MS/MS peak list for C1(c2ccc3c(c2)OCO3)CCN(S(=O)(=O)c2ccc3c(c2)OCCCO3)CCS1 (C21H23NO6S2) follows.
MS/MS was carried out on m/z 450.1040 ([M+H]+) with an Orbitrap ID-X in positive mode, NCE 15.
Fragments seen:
**0-5%** 131.049 [C9H7O+]	221.063 [C12H13O2S+]	242.048 [C10H12NO4S+]
**5-30%** 88.021 [C3H6NS+]	161.059 [C10H9O2+]	213.022 [C9H9O4S+]
**30-100%** 149.059 [C9H9O2+]	302.052 [C12H16NO4S2+]
